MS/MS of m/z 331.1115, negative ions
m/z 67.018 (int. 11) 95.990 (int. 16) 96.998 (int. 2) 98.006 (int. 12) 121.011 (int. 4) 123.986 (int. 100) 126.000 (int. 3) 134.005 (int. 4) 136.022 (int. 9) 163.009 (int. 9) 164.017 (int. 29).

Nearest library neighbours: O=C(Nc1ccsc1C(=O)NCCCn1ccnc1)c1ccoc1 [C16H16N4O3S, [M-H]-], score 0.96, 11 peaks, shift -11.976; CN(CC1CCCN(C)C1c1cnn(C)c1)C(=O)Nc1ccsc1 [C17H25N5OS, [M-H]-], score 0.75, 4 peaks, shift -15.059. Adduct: [M-H]-. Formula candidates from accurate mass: C17H20N2O3S (-2.1 ppm), C10H20N8OS2 (-4.1 ppm), C15H19F3N2OS (+5.3 ppm), C12H26ClO6P (+9.7 ppm); 75 CHNOPSFCl formulas within 10 ppm. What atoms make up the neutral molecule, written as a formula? C17H20N2O3S. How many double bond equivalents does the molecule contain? 9. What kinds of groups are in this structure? amide; furan; thiophene. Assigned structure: CC1CCC(NC(=O)c2sccc2NC(=O)c2ccoc2)CC1. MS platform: Bruker timsTOF Pro 2. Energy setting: 60 eV. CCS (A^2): 180.9.
